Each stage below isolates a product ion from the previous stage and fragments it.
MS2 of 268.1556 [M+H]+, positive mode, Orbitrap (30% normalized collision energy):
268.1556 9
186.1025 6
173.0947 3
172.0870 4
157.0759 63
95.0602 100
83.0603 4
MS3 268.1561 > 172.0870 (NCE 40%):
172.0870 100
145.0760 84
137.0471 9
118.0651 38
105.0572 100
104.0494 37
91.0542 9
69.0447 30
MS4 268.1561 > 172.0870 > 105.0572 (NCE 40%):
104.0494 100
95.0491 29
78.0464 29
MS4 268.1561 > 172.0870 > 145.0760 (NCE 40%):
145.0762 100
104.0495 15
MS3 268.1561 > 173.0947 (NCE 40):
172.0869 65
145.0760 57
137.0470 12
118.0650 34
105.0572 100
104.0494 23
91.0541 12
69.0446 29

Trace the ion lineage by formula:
C15H18N5+ -(C5H8N2)-> C10H10N3+ -(C3H3N2)-> C7H7N+
C15H18N5+ -(C5H8N2)-> C10H10N3+ -(CHN)-> C9H9N2+
C15H18N5+ -(C5H7N2)-> C10H11N3+
1. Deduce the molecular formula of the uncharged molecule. C15H17N5
2. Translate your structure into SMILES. Cn1ccnc1CNCc1ccc(-n2ccnc2)cc1
